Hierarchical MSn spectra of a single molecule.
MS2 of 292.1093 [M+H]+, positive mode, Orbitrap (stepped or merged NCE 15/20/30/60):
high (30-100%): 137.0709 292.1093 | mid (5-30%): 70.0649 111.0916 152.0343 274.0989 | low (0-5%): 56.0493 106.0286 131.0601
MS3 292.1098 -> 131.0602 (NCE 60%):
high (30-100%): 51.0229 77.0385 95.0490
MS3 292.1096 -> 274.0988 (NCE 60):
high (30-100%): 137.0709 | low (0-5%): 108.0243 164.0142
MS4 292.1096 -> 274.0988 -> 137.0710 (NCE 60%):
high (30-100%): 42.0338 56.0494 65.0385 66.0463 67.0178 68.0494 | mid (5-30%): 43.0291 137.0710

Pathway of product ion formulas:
C14H15FN3O3+ -(H2O)-> C14H13FN3O2+ -(C7H4FNO)-> C7H9N2O+
Formula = C14H14FN3O3
Smiles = Cc1nn(C)c(C)c1C(=O)Nc1ccc(F)c(C(=O)O)c1
